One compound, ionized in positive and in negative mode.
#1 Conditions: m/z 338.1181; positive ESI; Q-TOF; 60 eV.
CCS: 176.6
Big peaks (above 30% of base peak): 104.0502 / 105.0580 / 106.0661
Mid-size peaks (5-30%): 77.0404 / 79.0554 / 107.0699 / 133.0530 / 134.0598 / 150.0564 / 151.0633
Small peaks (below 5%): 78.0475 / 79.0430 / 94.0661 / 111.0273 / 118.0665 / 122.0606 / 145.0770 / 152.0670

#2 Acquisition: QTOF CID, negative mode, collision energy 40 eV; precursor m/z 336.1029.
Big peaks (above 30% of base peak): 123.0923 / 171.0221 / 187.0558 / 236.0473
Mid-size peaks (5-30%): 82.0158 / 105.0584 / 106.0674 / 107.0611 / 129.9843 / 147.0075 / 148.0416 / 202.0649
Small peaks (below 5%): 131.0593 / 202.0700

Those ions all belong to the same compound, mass 337.1108 from 338.1181 as [M+H]+, 337.1102 from 336.1029 as [M-H]-.
{"formula": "C15H19N3O4S", "fragments": "from the [M+H]+ precursor, 151.0633 C8H9NO2+, 133.0530 C8H7NO+, 106.0661 C7H8N+, 105.0580 C7H7N+, 104.0502 C7H6N+", "smiles": "Cc1c(NS(=O)(=O)c2cn(CC(C)C)cn2)cccc1C(=O)O"}
